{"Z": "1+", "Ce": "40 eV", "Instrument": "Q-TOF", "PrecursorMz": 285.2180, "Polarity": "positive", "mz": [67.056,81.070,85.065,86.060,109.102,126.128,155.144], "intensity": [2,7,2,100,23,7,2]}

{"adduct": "[M+H]+", "neutral_mass": "284.2100", "precursor_ion": "C15H29N2O3+", "fragments": "126.128 C8H16N+, 109.102 C8H13+, 86.060 C4H8NO+, 81.070 C6H9+", "formula": "C15H28N2O3", "rdbe": "3", "groups": "amide, secondary amine, morpholine", "smiles": "CCOC1CC(NC(=O)C2COCCN2)C1(CC)CC"}
